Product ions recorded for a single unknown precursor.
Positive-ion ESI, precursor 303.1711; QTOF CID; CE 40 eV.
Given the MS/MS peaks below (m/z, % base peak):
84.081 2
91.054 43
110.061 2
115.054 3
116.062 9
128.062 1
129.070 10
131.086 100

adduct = [M+H]+
formula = C17H22N2O3
smiles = Cc1ccccc1C1(C(=O)N2CCCC(O)(C(N)=O)C2)CC1
name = 3-hydroxy-1-[1-(2-methylphenyl)cyclopropanecarbonyl]piperidine-3-carboxamide
